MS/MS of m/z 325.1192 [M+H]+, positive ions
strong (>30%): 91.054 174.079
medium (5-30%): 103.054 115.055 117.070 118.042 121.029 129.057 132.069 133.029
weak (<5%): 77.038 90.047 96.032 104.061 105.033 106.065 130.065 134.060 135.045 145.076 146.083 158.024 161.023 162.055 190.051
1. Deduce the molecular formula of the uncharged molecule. C18H16N2O4
2. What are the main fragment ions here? 174.079 C10H10N2O+, 158.024 C9H4NO2+, 133.029 C8H5O2+, 132.069 C8H8N2+, 121.029 C7H5O2+, 118.042 C8H6O+, 96.032 C4H4N2O+, 91.054 C7H7+
3. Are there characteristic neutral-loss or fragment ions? 91.054 = benzyl/tropylium, 77.038 = phenyl
4. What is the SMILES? COC(=O)c1ccc(OCc2nnc(Cc3ccccc3)o2)cc1
5. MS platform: Bruker timsTOF Pro 2
6. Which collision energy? 40 eV
7. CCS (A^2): 183.9
